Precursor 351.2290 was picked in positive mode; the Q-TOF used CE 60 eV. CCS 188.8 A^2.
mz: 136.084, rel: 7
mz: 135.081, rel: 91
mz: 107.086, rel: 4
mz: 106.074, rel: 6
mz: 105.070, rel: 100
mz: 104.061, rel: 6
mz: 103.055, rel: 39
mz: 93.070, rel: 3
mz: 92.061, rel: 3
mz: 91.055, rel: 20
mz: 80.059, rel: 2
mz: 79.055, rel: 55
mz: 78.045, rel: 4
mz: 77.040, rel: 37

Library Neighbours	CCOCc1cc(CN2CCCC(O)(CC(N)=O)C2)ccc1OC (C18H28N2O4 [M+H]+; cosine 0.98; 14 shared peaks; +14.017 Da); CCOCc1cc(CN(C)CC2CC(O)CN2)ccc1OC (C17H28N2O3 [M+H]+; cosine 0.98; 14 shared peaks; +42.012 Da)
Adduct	[M+H]+
Formula	C19H30N2O4
Precursor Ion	C19H31N2O4+
Fragments	135.081 C9H11O+; 105.070 C8H9+; 79.055 C6H7+
Diagnostic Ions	91.055 = benzyl/tropylium, 77.040 = phenyl
Smiles	CCOCc1cc(CN2CCCC(O)(CC(=O)NC)C2)ccc1OC
